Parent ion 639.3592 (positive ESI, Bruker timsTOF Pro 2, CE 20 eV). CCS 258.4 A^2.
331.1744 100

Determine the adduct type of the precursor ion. [2M+Na]+. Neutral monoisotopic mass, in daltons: 308.1848. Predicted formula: C15H24N4O3. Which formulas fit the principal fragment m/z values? 331.1744 C15H24N4NaO3+.
